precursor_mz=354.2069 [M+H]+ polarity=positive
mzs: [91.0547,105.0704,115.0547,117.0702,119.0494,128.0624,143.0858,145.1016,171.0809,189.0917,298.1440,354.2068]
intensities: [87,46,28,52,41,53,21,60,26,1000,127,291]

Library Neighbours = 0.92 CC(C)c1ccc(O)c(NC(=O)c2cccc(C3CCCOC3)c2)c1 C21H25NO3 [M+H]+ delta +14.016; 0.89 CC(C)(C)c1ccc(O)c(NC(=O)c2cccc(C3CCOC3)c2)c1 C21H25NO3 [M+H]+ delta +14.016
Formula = C22H27NO3
Precursor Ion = C22H28NO3+
Diagnostic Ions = 91.0547 = benzyl/tropylium
Groups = amide; phenol; benzene ring
Smiles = c1cc(C(C)(C)C)cc(NC(=O)c2cccc(C3CCCOC3)c2)c1O
Instrument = Bruker timsTOF Pro 2
Collision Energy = stepped 20/40/60 eV
Ccs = 195.8
